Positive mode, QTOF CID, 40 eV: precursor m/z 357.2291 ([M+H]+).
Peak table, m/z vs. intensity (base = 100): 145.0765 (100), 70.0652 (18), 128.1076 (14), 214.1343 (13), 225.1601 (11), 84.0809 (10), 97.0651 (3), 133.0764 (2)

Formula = C20H28N4O2
Smiles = Cn1c(CN2CCCC2C(=O)NCC2CCOCC2)nc2ccccc21
